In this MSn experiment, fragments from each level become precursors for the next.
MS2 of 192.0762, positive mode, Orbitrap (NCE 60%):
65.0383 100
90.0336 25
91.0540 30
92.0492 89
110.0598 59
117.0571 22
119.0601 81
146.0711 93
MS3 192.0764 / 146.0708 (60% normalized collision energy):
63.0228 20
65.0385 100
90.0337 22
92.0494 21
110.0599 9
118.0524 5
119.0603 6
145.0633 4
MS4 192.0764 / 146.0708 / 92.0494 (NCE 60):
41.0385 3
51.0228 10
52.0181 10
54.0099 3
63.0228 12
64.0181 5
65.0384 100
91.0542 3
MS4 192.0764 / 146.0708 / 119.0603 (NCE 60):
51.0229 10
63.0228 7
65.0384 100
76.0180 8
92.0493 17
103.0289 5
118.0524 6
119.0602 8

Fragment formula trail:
C9H10N3O2+, minus CH2O2 gives C8H8N3+, minus C2H2N2 gives C6H6N+
C9H10N3O2+, minus CH2O2 gives C8H8N3+, minus CHN gives C7H7N2+
ADDUCT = [M+H]+
FORMULA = C9H9N3O2
SMILES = Cc1cnc2c(cnn2CC(=O)O)c1
